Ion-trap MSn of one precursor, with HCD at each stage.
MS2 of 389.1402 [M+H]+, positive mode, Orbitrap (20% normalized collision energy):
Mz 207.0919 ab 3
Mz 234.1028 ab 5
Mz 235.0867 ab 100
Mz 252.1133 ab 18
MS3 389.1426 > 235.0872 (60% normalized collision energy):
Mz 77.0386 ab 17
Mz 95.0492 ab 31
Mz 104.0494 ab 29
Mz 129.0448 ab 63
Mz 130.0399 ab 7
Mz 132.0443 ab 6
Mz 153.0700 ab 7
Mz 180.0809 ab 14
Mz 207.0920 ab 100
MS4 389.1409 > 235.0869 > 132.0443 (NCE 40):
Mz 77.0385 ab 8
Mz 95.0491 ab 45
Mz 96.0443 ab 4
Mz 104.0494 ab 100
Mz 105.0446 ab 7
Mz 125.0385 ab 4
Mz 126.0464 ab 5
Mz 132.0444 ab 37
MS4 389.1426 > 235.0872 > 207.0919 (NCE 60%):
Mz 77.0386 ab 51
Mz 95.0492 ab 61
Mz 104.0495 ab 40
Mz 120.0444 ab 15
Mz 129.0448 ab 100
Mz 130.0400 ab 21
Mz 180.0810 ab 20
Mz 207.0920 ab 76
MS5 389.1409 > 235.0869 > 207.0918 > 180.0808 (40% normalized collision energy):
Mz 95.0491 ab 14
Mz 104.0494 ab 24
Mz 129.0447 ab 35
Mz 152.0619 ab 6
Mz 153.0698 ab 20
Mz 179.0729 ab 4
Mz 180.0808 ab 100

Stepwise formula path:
C22H18FN4O2+ -(C7H7FN2O)-> C15H11N2O+ -(C7H5N)-> C8H6NO+
C22H18FN4O2+ -(C7H7FN2O)-> C15H11N2O+ -(CO)-> C14H11N2+ -(CHN)-> C13H10N+
1. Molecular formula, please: C22H17FN4O2
2. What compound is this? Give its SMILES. c1ccc2c(c1)NC(=O)C(NC(=O)Nc1ccccc1F)N=C2c1ccccc1
